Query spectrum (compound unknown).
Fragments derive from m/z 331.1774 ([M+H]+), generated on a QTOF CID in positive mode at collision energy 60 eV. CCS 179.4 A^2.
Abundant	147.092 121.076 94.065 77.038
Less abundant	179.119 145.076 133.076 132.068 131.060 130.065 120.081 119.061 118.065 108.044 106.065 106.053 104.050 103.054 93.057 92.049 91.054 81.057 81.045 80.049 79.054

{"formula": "C17H22N4O3", "smiles": "COCCn1cc2c(n1)C(NC(=O)c1cc(OC)ccn1)CCC2"}
